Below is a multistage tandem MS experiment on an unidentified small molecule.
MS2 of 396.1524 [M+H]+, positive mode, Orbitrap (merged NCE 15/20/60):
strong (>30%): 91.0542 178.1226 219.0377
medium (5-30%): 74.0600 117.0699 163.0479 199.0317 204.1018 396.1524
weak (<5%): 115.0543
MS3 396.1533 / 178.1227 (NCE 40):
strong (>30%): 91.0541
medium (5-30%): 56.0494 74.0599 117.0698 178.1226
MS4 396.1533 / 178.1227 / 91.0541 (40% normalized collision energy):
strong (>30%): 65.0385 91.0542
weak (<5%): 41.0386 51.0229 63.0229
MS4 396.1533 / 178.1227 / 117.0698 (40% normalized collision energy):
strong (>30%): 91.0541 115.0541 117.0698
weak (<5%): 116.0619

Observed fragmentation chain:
C19H21F3N3O3+, minus C8H5F3N2O2 gives C11H16NO+, minus C4H9NO gives C7H7+
C19H21F3N3O3+, minus C8H5F3N2O2 gives C11H16NO+, minus C2H7NO gives C9H9+
{"formula": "C19H20F3N3O3", "smiles": "O=C(Nc1cccn(CC(F)(F)F)c1=O)N1CCOC(Cc2ccccc2)C1"}
